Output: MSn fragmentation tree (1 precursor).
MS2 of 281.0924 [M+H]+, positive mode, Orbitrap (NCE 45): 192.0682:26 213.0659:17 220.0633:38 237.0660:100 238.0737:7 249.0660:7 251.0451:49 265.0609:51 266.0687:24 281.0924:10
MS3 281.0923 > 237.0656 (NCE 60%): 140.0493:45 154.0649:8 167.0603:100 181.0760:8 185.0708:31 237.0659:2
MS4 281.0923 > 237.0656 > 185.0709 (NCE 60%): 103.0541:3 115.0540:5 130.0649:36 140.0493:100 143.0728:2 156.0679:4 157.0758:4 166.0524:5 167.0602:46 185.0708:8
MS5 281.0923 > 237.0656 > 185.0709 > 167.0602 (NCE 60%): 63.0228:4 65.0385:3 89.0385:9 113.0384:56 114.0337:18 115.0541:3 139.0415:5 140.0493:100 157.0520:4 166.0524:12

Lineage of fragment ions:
C16H13N2O3+ -(C2H4O)-> C14H9N2O2+ -(C3O)-> C11H9N2O+ -(H2O)-> C11H7N2+
1. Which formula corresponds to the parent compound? C16H12N2O3
2. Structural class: Indolonaphthyridine alkaloids
3. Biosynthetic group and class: Alkaloids; Tryptophan alkaloids; Carboline alkaloids
4. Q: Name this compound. 4,5-DIMETHOXYCANTHIN-6-ONE
5. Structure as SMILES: COc1c(OC)c2nccc3c4ccccc4n(c1=O)c23
6. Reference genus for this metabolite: Picrasma
